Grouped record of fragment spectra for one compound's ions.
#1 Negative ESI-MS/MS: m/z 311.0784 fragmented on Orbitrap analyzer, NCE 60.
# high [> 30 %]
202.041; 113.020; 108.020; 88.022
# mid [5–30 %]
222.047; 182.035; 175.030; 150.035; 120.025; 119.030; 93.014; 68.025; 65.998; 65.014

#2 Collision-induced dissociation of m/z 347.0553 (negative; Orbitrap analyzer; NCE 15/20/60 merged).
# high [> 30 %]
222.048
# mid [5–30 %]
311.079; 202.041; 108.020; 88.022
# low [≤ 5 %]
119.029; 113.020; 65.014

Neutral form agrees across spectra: 312.0857 from 311.0784 as [M-H]-; 312.0859 from 347.0553 as [M+Cl]-.
Formula	C13H14F2N4OS
Fragments	from the [M+Cl]- precursor, 311.079 C13H13F2N4OS-; 222.048 C10H6F2N3O-; 88.022 C3H6NS-
Smiles	CC(C(N)=S)C(O)(Cn1cncn1)c1cc(F)ccc1F
